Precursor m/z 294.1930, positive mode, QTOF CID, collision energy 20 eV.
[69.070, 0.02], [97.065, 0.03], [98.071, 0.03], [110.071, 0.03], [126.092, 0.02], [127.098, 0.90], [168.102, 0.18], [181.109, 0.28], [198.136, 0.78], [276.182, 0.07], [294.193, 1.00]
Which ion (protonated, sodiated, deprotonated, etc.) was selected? [M+H]+. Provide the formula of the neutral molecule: C14H23N5O2. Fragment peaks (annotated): 198.136 C8H16N5O+, 181.109 C8H13N4O+, 127.098 C5H11N4+. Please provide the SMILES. CCn1cnnc1CNC(=O)CCNC(=O)C1CCCC1.
